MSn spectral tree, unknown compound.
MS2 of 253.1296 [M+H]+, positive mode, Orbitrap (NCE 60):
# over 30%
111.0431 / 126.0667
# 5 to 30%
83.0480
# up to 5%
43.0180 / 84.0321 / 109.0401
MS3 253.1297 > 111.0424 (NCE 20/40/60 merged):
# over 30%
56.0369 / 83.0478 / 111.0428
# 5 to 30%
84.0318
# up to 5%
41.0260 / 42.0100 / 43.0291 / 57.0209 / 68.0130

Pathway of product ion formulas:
C11H17N4O3+ -(C7H12NO2)-> C4H5N3O+
{"formula": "C11H16N4O3", "smiles": "COc1cncnc1NC(=O)NC1(C)CCOC1"}
